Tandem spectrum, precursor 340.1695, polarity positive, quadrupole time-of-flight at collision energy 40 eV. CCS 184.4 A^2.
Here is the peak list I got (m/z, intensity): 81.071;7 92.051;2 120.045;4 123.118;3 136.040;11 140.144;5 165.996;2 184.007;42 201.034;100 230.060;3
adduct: [M+H]+
formula: C16H25N3O3S
smiles: Cc1[nH]c(C(=O)N2CC3(CCC3)C2C(C)C)c(C)c1S(N)(=O)=O
name: 2,4-dimethyl-5-[1-(propan-2-yl)-2-azaspiro[3.3]heptane-2-carbonyl]-1H-pyrrole-3-sulfonamide
